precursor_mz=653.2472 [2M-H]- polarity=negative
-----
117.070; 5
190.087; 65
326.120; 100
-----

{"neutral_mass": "327.1271", "formula": "C19H18FNO3", "smiles": "O=C(O)C1CN(C(=O)Cc2ccc(F)cc2)CC1c1ccccc1", "instrument": "Bruker timsTOF Pro 2", "collision_energy": "stepped 20/40/60 eV", "ccs": "250.6"}
